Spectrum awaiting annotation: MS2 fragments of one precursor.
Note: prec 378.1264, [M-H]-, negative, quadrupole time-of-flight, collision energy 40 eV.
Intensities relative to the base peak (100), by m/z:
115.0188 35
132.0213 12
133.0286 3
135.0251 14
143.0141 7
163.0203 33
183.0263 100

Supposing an [M-H]- ion, M works out to 378.1264 + 1.0073 = 379.1337 Da.
116 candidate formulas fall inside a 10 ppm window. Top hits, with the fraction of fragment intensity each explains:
C22H22NO3P -0.1 ppm, 100%
C18H19F2N3O4 -1.8 ppm, 100%
C17H17N9S +2.4 ppm, 100%
Explained-intensity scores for C18H19F2N3O4 and C17H17N9S are indistinguishable; the molecular formula is C18H19F2N3O4 (-1.8 ppm, RDBE 10).
With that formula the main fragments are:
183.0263 C9H5F2O2-, loss of C9H13N3O2
163.0203 C9H4FO2-, loss of C9H14FN3O2
143.0141 C9H3O2-, loss of C9H15F2N3O2
135.0251 C8H4FO-, loss of C10H14FN3O3
115.0188 C8H3O-, loss of C10H15F2N3O3
The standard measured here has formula C18H19F2N3O4 and structure COCCn1nc(C)c(NC(=O)c2cc3ccc(OC(F)F)cc3o2)c1C.
